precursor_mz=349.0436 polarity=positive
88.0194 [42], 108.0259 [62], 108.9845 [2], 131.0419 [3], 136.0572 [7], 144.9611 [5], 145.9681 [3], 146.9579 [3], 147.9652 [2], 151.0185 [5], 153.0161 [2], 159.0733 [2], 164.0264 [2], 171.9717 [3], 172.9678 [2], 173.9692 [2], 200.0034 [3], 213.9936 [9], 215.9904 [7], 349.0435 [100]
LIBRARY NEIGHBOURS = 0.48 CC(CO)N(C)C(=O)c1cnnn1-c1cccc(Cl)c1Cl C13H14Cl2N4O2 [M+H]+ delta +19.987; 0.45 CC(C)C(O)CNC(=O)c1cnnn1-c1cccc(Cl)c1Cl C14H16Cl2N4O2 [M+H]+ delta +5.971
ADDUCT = [M+H]+
CANDIDATE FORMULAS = C13H12Cl2F2N4O (+2.0 ppm), C10H17FO8S2 (+4.1 ppm), C19H6F2N2O3 (+4.8 ppm); 139 CHNOPSFCl formulas within 10 ppm
FORMULA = C13H12Cl2F2N4O
PRECURSOR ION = C13H13Cl2F2N4O+
FRAGMENTS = 213.9936 C8H6Cl2N3+; 144.9611 C6H3Cl2+; 136.0572 C5H8F2NO+; 108.0259 C3H4F2NO+; 88.0194 C3H3FNO+
SMILES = CCN(CC(F)F)C(=O)c1cnnn1-c1cccc(Cl)c1Cl
INSTRUMENT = Bruker timsTOF Pro 2
COLLISION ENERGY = stepped 20/40/60 eV
CCS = 167.9
